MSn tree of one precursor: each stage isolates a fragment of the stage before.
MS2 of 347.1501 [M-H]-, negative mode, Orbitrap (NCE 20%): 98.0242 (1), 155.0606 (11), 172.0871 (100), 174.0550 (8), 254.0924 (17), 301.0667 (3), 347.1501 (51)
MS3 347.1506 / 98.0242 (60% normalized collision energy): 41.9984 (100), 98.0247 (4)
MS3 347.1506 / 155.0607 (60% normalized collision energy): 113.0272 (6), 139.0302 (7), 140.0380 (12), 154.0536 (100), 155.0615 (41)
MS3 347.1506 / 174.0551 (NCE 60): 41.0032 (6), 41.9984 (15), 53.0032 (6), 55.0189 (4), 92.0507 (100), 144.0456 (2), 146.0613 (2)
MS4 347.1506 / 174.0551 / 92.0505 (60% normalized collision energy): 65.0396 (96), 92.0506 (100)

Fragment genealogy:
C20H19N4O2-, minus C16H15N3 gives C4H4NO2-
C20H19N4O2-, minus C10H12N2O2 gives C10H7N2-
C20H19N4O2-, minus C10H11N3 gives C10H8NO2-, minus C4H2O2 gives C6H6N-
Assigned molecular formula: C20H20N4O2. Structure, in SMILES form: Cc1[nH]c2ccccc2c1C=NNC(=O)CCC(=O)Nc1ccccc1.
